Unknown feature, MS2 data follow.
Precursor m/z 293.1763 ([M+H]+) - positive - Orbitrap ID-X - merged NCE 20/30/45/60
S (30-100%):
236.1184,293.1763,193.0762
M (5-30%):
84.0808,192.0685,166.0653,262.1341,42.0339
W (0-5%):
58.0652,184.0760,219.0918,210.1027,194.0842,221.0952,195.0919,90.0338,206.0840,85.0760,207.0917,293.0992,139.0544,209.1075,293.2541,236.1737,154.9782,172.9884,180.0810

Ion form [M+H]+; neutral M computed as 293.1763 - 1.0073 = 292.1690.
Got 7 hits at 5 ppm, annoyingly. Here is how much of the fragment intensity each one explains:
C18H20N4 +0.8 ppm, 98%
C10H21F5N4 +1.3 ppm, 78%
C8H18F2N10 +2.1 ppm, 87%
C10H24N6O2S +3.0 ppm, 18%
Formula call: C18H20N4 | +0.8 ppm | RDBE 11
Explained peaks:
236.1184 C15H14N3+, loss of C3H7N
193.0762 C13H9N2+, loss of C5H12N2
192.0685 C13H8N2+, loss of C5H13N2
166.0653 C12H8N+, loss of C6H13N3
84.0808 C5H10N+, loss of C13H11N3
Hit: Deschloroclozapine, C18H20N4, CN1CCN(C2=Nc3ccccc3Nc3ccccc32)CC1
Class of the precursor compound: Dibenzodiazepines
